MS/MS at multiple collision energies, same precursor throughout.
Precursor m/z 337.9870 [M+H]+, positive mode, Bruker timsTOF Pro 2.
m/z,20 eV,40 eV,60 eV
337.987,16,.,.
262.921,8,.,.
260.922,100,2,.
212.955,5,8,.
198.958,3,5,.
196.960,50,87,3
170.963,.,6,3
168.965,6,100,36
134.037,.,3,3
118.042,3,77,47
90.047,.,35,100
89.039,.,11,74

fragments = 260.922 C8H6BrO3S+, 196.960 C8H6BrO+, 168.965 C7H6Br+, 118.042 C8H6O+
formula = C11H13BrFNO3S
smiles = O=S(=O)(NCCCF)c1cc(Br)cc2c1OCC2
